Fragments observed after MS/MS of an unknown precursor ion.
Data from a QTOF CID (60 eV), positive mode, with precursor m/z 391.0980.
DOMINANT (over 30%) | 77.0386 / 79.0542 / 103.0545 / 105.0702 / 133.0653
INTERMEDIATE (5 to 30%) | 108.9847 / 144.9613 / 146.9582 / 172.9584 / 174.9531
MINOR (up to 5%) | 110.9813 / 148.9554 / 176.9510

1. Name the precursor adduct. [M+H]+
2. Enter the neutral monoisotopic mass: 390.0902
3. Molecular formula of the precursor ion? C20H21Cl2N2O2+
4. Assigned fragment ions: 133.0653 C9H9O+; 105.0702 C8H9+; 103.0545 C8H7+; 79.0542 C6H7+; 77.0386 C6H5+
5. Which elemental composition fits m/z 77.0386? C6H5+
6. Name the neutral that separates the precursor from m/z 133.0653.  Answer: C11H12Cl2N2O
7. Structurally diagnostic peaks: 77.0386 = phenyl
8. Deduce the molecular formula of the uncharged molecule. C20H20Cl2N2O2
9. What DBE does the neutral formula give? 11
10. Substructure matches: amide, benzene ring, piperazine, aryl chloride
11. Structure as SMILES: CCc1ccc(C(=O)N2CCN(C(=O)c3ccc(Cl)c(Cl)c3)CC2)cc1
